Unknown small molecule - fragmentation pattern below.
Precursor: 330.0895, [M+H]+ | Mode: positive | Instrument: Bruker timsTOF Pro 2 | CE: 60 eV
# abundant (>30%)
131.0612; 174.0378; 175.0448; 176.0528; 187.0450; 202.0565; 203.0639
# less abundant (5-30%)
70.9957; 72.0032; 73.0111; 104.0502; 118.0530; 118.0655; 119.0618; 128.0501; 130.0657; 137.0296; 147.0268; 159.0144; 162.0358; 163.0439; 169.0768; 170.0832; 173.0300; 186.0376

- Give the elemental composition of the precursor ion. C14H15F3N3OS+
- Annotate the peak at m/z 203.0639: C11H11N2S+
- The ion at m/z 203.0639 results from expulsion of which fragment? C3H4F3NO
- what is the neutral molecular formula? C14H14F3N3OS
- IHD? 8
- Deduced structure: c1ccc(-c2nc(C)cs2)cc1NCC(=O)NCC(F)(F)F
